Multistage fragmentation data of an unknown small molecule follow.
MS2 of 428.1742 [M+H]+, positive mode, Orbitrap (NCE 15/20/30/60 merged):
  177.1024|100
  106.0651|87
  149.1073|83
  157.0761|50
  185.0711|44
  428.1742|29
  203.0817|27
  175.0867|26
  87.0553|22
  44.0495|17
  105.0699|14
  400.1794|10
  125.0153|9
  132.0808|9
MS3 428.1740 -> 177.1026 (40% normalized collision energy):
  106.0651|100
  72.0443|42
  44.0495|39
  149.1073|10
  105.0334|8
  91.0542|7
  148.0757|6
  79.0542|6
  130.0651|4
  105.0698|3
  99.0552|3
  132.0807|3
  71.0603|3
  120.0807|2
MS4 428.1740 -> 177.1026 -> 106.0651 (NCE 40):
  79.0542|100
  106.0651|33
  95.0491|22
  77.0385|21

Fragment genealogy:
C23H27ClN3O3+ -(C13H14ClNO2)-> C10H13N2O+ -(C3H5NO)-> C7H8N+
- Predicted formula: C23H26ClN3O3
- Suggested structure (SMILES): O=C1NCCN(C(=O)NCC2(c3cccc(Cl)c3)CCOCC2)C1c1ccccc1
